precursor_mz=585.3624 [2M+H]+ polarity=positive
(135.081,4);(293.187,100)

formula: C16H24N2O3
fragments: 293.187 C16H25N2O3+; 135.081 C9H11O+
smiles: c1(OC)cc(C)ccc1CNC(=O)C1(CN)CCOCC1
name: 4-(aminomethyl)-N-[(2-methoxy-4-methylphenyl)methyl]oxane-4-carboxamide
instrument: Bruker timsTOF Pro 2
collision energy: 20 eV
ccs: 245.1
